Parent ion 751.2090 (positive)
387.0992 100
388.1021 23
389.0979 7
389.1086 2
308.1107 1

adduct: [2M+Na]+
formula: C17H20N2O5S
instrument: Bruker timsTOF Pro 2
collision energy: stepped 20/40/60 eV
ccs: 264.2
